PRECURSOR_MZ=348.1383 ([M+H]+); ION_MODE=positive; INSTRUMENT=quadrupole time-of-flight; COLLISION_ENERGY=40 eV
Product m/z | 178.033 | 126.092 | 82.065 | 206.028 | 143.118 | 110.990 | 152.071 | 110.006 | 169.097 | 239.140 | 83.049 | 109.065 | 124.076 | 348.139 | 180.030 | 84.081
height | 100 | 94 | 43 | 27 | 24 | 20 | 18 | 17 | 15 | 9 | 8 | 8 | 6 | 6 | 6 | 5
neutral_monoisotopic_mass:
347.1304
Which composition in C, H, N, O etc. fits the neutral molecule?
C17H21N3O3S
Fragment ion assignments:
206.028 C10H8NO2S+; 178.033 C9H8NOS+; 169.097 C8H13N2O2+; 152.071 C8H10NO2+; 143.118 C7H15N2O+; 126.092 C7H12NO+; 83.049 C5H7O+; 82.065 C5H8N+
What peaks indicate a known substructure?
84.081 = tetrahydropyridinium (piperidine type)
Please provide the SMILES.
Cc1oc(-c2ccsc2)nc1CC(=O)N1CCC(CC(N)=O)CC1
Name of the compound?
2-(1-{2-[5-methyl-2-(thiophen-3-yl)-1,3-oxazol-4-yl]acetyl}piperidin-4-yl)acetamide
